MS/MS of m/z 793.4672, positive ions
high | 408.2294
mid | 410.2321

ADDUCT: [2M+Na]+
FORMULA: C19H35N3O3S
FRAGMENTS: 408.2294 C19H35N3NaO3S+
INSTRUMENT: Bruker timsTOF Pro 2
COLLISION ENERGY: 20 eV
CCS: 279.5
